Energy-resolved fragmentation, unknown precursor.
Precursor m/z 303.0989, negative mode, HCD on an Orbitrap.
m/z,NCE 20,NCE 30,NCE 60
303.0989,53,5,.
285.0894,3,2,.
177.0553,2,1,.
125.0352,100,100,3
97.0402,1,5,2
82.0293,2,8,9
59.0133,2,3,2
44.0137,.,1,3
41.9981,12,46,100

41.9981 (CNO-) becomes the base peak at high energy, while 125.0352 (C5H5N2O2-) holds that role at low energy.
Which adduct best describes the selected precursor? [M-H]-. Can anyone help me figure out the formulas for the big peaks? 125.0352 C5H5N2O2-; 41.9981 CNO-. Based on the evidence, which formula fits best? C15H16N2O5. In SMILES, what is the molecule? c1(OC)cccc(C(CC(=O)O)NC(=O)c2ncoc2C)c1.
